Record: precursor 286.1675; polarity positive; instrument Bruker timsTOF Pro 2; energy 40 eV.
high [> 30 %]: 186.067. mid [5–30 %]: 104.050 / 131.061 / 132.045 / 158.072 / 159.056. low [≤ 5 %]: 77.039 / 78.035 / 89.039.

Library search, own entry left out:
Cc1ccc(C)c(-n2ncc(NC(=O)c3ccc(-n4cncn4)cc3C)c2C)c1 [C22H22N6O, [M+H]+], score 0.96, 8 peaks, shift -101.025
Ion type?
[M+H]+
Neutral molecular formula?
C15H19N5O
What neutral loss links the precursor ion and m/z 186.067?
C5H12N2
Top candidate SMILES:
Cc1cc(C(=O)N2CCCC(N)C2)ccc1-n1cncn1
